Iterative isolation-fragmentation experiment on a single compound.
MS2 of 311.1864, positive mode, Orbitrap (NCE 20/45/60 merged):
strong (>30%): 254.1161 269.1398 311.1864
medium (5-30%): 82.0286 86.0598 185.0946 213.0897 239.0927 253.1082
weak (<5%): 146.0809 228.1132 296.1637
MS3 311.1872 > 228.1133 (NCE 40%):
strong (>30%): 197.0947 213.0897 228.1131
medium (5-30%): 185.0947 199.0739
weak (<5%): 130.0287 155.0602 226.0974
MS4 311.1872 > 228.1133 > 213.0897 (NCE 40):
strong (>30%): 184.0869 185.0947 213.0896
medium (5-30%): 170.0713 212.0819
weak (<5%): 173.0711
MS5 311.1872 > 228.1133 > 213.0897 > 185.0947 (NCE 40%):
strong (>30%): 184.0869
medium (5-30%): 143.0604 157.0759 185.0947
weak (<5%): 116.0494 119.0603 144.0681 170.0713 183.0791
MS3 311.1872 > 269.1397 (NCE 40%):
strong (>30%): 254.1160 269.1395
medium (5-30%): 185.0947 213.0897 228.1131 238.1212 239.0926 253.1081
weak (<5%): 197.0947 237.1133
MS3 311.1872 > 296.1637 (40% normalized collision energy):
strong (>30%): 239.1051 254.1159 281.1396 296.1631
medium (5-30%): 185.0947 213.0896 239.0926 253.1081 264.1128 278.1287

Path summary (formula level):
C18H23N4O+ -(C3H6)-> C15H17N4O+
C18H23N4O+ -(CH3)-> C17H20N4O+
Q: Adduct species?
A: [M+H]+
Q: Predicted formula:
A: C18H22N4O
Q: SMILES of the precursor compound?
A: COc1ccccc1-c1c(C)nn2c(NC(C)C)cc(C)nc12
